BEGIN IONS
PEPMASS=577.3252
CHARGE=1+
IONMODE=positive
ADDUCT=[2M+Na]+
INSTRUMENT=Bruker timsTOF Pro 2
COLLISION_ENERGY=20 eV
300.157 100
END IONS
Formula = C16H23NO3
Precursor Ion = C32H46N2NaO6+
